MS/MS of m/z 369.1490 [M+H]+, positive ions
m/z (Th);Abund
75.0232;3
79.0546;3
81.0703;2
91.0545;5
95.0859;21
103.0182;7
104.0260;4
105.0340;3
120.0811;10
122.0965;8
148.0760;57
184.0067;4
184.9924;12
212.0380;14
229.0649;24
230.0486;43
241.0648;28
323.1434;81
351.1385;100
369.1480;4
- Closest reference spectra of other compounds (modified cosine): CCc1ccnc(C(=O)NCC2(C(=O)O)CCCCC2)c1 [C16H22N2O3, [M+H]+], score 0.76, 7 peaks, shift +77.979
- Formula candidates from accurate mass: C16H22FN4O3P (+1.0 ppm), C19H26Cl2N2O (-1.3 ppm), C17H24N2O5S (+3.1 ppm); 95 CHNOPSFCl formulas within 10 ppm
- Which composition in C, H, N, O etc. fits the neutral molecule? C17H24N2O5S
- Main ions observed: 351.1385 C17H23N2O4S+, 323.1434 C16H23N2O3S+, 148.0760 C9H10NO+
- Total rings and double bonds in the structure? 7
- Assigned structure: CN(C)C(=O)c1cccc(S(=O)(=O)NCC2CCC(C(=O)O)CC2)c1
- Instrument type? Bruker timsTOF Pro 2
- Collision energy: stepped 20/40/60 eV
- Collision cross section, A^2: 180.2
